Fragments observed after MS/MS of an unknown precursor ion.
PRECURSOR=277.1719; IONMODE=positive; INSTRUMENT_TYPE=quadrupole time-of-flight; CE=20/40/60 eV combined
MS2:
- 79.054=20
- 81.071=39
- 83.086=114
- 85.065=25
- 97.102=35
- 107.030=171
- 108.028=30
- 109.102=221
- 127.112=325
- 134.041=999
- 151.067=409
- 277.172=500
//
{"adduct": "[M+H]+", "formula": "C16H21FN2O", "smiles": "CC(CC1CCOCC1)NCc1cc(C#N)ccc1F", "name": "4-fluoro-3-({[1-(oxan-4-yl)propan-2-yl]amino}methyl)benzonitrile"}
